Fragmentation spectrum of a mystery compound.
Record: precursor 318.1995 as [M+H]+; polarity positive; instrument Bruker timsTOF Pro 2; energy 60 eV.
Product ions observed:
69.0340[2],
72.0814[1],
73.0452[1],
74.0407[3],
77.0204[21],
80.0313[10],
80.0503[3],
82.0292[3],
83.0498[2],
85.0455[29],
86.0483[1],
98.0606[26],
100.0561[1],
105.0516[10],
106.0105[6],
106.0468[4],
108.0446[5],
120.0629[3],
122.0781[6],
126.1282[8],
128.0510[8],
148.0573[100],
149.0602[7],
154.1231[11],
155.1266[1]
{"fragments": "154.1231 C9H16NO+, 148.0573 C6H8F2NO+, 98.0606 C5H8NO+, 85.0455 C5H6F+, 77.0204 C3H3F2+", "formula": "C15H25F2N3O2", "rdbe": "4", "smiles": "CC(C)(CNC(=O)N1CCCC1C(F)F)C(=O)N1CCCC1"}
